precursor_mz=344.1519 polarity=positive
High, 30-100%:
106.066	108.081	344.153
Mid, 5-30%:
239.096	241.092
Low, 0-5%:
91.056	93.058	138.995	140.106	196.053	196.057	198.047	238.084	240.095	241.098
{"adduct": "[M+H]+", "formula": "C19H22ClN3O", "smiles": "Cc1ncccc1CN1CCCN(C(=O)c2ccccc2Cl)CC1", "name": "1-(2-chlorobenzoyl)-4-[(2-methylpyridin-3-yl)methyl]-1,4-diazepane", "instrument": "Bruker timsTOF Pro 2", "collision_energy": "20 eV", "ccs": "178.6"}
